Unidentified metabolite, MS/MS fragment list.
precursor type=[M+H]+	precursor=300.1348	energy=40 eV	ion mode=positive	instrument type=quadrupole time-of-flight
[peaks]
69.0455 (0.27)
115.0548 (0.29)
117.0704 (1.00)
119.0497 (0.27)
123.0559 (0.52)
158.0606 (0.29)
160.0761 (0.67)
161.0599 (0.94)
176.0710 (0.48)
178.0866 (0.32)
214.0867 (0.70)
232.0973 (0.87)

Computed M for [M+H]+: 300.1348 - 1.0073 = 299.1275
Tolerance 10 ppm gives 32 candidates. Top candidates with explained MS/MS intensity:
C16H17N3O3 +1.8 ppm, 100%
C11H18ClN7O +4.6 ppm, 96%
C10H18N7O2P +5.2 ppm, 100%
Tied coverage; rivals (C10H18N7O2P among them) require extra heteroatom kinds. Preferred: C16H17N3O3, +1.8 ppm, RDBE 10.
Major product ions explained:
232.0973 C13H14NO3+, loss of C3H4N2
214.0867 C13H12NO2+, loss of C3H6N2O
161.0599 C10H9O2+, loss of C6H9N3O
160.0761 C10H10NO+, loss of C6H8N2O2
117.0704 C9H9+, loss of C7H9N3O3
Fragmentation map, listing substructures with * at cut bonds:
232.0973 *CCC(=O)N1CCc2c(cccc2C(=O)O)C1
214.0867 *CCC(=O)N1CCc2c(cccc2C(*)=O)C1
161.0599 *CCc1c(C*)cccc1C(=O)O
What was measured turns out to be O=C(O)c1cccc2c1CCN(C(=O)CCn1cccn1)C2, i.e. C16H17N3O3.
